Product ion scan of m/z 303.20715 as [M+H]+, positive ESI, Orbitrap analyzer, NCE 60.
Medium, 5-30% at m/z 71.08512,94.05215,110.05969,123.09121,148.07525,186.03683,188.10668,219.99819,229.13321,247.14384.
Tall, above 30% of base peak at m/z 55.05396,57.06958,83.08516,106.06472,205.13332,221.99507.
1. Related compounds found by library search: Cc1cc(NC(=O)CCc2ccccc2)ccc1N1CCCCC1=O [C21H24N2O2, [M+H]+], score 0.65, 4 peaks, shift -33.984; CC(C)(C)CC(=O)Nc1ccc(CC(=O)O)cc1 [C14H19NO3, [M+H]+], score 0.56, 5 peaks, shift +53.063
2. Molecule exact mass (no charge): 302.1994
3. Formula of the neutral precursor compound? C18H26N2O2
4. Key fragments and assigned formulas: 205.13332 C12H17N2O+, 106.06472 C7H8N+, 83.08516 C6H11+, 57.06958 C4H9+, 55.05396 C4H7+
5. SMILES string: Cc1cc(NC(=O)CC(C)(C)C)ccc1N1CCCCC1=O
